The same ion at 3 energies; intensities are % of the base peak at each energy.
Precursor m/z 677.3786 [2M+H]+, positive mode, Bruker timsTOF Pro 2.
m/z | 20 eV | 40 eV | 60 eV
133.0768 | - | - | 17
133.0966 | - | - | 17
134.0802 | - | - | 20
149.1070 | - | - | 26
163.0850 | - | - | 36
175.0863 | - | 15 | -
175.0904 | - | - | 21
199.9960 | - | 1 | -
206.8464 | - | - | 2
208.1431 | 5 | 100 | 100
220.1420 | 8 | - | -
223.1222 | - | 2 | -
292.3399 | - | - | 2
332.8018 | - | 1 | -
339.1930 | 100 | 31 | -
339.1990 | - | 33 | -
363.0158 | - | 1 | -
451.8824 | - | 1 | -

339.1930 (C18H23N6O+) is most intense at low collision energy but is overtaken by 208.1431 (C11H18N3O+) at high collision energy.
Q: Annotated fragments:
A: 339.1930 C18H23N6O+; 208.1431 C11H18N3O+; 175.0863 C10H11N2O+; 163.0850 C9H11N2O+; 149.1070 C9H13N2+; 133.0768 C8H9N2+
Q: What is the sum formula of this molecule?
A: C18H22N6O
Q: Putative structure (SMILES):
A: Cn1cc(C2C(CNc3cc(C#N)ccn3)CCC(=O)N2CC)cn1
